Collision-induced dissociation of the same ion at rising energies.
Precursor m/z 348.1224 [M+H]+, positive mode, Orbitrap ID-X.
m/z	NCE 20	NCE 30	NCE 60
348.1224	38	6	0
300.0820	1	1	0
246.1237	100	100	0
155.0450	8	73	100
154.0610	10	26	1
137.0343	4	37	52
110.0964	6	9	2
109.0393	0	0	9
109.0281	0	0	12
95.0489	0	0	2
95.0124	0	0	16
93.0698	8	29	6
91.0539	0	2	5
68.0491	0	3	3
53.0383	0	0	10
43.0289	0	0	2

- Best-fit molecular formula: C16H18ClN5O2
- Molecular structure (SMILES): n1(C)nc(C(=O)N2C3CCC2CC(n2cc(Cl)cn2)C3)ccc1=O
